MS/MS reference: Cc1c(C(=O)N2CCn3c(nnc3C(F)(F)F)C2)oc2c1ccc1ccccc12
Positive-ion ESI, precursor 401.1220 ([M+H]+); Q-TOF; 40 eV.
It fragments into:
Major (>30%): m/z 209.060 [C14H9O2+]
Moderate (5-30%): m/z 219.049 [C7H6F3N4O+] 191.054 [C6H6F3N4+] 153.070 [C12H9+]
Minor (<5%): m/z 181.065 [C13H9O+] 152.063
CCS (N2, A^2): 193.5
